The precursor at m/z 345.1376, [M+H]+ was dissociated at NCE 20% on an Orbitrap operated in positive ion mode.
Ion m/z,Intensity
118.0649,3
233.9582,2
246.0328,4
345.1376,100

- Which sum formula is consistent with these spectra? C17H20N4O2S
- Which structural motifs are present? amide; pyridine; thiophene; pyrimidine
- Identify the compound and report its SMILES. CCC(C)NC(=O)Cn1cnc2c(sc3nc(C)cc(C)c32)c1=O
